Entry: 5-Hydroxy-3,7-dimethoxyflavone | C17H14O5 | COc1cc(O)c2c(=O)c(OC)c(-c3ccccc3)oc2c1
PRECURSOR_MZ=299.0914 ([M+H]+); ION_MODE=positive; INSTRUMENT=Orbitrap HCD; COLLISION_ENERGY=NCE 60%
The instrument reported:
284.068 19 C16H12O5+
283.061 100 C16H11O5+
268.037 4 C15H8O5+
256.073 14 C15H12O4+
255.065 30 C15H11O4+
241.050 26 C14H9O4+
227.070 7 C14H11O3+
213.055 14
197.060 4
151.039 3
150.031 5
105.033 11
